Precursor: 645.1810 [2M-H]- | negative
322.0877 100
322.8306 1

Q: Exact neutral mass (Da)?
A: 323.0940
Q: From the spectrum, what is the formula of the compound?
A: C14H17N3O4S
Q: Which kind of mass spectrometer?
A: Bruker timsTOF Pro 2
Q: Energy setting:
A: 20 eV
Q: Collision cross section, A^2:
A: 243.1
